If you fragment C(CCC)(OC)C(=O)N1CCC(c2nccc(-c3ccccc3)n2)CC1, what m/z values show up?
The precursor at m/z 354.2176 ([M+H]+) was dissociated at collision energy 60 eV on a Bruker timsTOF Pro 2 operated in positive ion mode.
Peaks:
strong (>30%): 223.124 194.085 207.092 195.092 208.099 209.107
medium (5-30%): 103.054 197.107 221.108 183.092 193.077 157.076 238.134 167.073 117.046
weak (<5%): 168.079
CCS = 190.6
